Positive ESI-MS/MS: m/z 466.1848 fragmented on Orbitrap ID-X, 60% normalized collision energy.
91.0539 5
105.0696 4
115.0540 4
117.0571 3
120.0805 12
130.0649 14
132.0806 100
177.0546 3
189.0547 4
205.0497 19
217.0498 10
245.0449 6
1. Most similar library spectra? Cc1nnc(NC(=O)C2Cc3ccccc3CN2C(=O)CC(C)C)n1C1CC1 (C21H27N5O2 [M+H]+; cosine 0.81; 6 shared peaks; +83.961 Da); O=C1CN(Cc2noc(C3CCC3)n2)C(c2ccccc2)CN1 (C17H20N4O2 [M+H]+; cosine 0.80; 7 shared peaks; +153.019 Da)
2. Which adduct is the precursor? [M+H]+
3. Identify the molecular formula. C26H27NO7
4. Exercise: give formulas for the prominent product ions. 245.0449 C13H9O5+; 217.0498 C12H9O4+; 205.0497 C11H9O4+; 189.0547 C11H9O3+; 132.0806 C9H10N+; 130.0649 C9H8N+; 120.0805 C8H10N+; 91.0539 C7H7+
5. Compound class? Carboxylic acids and derivatives
6. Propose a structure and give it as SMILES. Cc1cc(=O)oc2c3c(cc(OCC(=O)NC(Cc4ccccc4)C(=O)O)c12)OC(C)(C)CC3
